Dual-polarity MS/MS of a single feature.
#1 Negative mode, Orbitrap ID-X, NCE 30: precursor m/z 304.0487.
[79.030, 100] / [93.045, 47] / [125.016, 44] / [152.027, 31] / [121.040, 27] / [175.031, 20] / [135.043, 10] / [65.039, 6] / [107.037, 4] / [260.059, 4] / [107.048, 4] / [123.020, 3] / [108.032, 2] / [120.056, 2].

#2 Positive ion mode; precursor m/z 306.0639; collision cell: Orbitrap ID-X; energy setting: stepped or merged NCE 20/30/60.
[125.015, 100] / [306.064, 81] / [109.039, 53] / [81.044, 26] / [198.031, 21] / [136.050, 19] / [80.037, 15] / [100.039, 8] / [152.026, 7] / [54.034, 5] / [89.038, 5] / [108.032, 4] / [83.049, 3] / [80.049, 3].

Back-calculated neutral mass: 305.0560 from 304.0487 as [M-H]-; 305.0566 from 306.0639 as [M+H]+.
1. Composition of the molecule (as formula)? C14H12ClN3O3
2. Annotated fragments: from the [M-H]- precursor, 152.027 C8H7ClN-, 135.043 C6H5N3O-, 125.016 C7H6Cl-, 121.040 C6H5N2O-, 79.030 C4H3N2-
3. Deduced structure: O=C(O)CN(Cc1ccc(Cl)cc1)C(=O)c1ccnnc1
